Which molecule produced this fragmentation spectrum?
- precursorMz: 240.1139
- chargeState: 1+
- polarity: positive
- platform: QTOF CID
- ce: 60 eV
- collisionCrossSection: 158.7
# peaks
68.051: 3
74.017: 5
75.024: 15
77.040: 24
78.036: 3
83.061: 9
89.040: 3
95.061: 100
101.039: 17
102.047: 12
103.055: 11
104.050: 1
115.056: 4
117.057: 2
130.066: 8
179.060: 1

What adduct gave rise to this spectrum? [M+H]+. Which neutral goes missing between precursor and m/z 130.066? C5H6N2O. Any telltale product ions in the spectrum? 77.040 = phenyl. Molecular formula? C14H13N3O. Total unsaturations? 10. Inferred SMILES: C#Cc1cccc(NC(=O)Cn2cc(C)cn2)c1.
